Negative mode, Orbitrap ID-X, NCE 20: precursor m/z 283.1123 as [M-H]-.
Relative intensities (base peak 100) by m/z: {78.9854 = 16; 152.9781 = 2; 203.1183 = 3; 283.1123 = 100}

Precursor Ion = C13H19N2O3S-
Formula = C13H20N2O3S
Rdbe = 5
Groups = amide, sulfone
Smiles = Cc1[nH]ccc1C(=O)N1CCCC(S(C)(=O)=O)CC1
